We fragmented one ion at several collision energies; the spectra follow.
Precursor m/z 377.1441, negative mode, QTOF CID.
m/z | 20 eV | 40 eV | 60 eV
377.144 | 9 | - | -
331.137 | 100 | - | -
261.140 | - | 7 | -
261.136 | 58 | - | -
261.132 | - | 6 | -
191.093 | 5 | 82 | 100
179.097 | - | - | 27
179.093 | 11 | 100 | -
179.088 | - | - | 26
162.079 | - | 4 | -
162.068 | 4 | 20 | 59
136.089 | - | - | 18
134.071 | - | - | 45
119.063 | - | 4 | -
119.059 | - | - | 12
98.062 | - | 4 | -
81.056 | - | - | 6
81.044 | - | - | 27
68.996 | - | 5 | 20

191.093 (C9H11N4O-) becomes the base peak at high energy, while 331.137 (C14H18F3N4O2-) holds that role at low energy.
adduct: [M+HCOO]-
fragments: 331.137 C14H18F3N4O2-, 261.136 C13H17N4O2-, 191.093 C9H11N4O-, 179.093 C8H11N4O-, 134.071 C7H8N3-, 81.044 C4H5N2-, 68.996 CF3-
formula: C14H19F3N4O2
smiles: FC(F)(F)C1(O)CCN(C(=O)NC2CCc3[nH]ncc3C2)CC1
